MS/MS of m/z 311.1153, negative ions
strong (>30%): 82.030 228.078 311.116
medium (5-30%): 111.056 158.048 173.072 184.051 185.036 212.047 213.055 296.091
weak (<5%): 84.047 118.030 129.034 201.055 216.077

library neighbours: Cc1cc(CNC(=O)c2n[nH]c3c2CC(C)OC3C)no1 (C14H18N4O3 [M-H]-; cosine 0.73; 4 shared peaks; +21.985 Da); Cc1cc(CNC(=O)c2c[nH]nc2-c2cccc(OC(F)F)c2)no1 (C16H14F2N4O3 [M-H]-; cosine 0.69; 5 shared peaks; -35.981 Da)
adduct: [M-H]-
candidate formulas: C16H16N4O3 (+1.1 ppm), C10H22Cl2N6O (-2.0 ppm), C16H16F4N2 (-7.6 ppm), C12H22ClFN2O4 (-8.4 ppm); 41 CHNOPSFCl formulas within 10 ppm
formula: C16H16N4O3
groups: amide, methoxy, benzene ring, pyrazole
smiles: COc1ccc(-c2n[nH]cc2C(=O)NCc2cc(C)on2)cc1
instrument: Bruker timsTOF Pro 2
collision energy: stepped 20/40/60 eV
ccs: 180.4
